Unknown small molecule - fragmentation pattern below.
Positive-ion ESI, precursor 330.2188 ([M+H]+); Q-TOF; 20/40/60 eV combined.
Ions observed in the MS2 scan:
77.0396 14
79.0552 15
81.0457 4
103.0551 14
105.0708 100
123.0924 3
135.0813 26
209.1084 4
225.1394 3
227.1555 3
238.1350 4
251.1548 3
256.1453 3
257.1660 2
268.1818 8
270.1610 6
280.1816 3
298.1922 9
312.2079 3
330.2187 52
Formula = C19H27N3O2
Smiles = COCc1cccc(CNC2CCOC2c2ccnn2C(C)C)c1
